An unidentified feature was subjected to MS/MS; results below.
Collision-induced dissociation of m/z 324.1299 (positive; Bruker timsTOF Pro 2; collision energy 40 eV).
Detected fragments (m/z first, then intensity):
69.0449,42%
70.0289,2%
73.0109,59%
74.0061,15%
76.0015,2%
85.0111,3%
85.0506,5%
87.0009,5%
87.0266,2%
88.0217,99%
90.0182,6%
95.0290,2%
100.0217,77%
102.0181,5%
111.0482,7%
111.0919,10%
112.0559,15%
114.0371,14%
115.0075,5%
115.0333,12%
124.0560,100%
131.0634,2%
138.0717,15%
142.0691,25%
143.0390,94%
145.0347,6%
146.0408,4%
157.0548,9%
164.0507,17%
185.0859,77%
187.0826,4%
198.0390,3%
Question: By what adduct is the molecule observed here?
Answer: [M+H]+
Question: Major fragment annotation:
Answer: 185.0859 C7H13N4S+; 164.0507 C9H7FNO+; 143.0390 C4H7N4S+; 124.0560 C7H7FN+; 100.0217 C4H6NS+; 88.0217 C3H6NS+; 74.0061 C2H4NS+; 73.0109 C3H5S+
Question: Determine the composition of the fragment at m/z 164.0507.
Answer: C9H7FNO+
Question: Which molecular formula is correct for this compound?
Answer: C14H18FN5OS
Question: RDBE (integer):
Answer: 8
Question: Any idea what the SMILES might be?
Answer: CCCn1nnnc1CSC(C)C(=O)Nc1cccc(F)c1
